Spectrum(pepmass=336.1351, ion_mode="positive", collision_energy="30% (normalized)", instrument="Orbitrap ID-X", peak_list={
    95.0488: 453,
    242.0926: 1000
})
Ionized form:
[M+H]+
What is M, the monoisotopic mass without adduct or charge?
335.1270
Which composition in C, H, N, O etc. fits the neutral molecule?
C19H17N3O3
Main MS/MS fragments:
242.0926 C13H12N3O2+; 95.0488 C6H7O+
What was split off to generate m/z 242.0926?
C6H6O
Structure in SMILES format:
Cc1ccc(CNc2ncnc3ccc(-c4ccc(CO)o4)cc23)o1
